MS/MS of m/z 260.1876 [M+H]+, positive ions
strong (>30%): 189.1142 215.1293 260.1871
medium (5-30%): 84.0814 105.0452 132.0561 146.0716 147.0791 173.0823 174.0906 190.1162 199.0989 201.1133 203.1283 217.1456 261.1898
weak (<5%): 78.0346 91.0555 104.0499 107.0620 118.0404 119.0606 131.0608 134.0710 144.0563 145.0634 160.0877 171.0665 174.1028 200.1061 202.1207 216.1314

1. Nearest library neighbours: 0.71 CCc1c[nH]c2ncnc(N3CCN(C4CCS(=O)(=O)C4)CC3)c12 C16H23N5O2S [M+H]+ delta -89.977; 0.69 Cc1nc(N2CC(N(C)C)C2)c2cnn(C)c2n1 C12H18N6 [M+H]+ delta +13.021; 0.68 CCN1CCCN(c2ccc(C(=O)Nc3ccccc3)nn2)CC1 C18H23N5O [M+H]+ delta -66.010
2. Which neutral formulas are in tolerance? C11H22FN5O (-2.0 ppm), C14H21N5 (+2.4 ppm), C13H26ClN3 (-4.6 ppm); 4 CHNOPSFCl formulas within 10 ppm
3. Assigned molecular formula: C14H21N5
4. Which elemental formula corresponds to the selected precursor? C14H22N5+
5. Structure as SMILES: CCc1nnc(N2CC(N(C)C)C2)c(C#N)c1CC
6. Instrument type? Bruker timsTOF Pro 2
7. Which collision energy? stepped 20/40/60 eV
8. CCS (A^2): 165.4
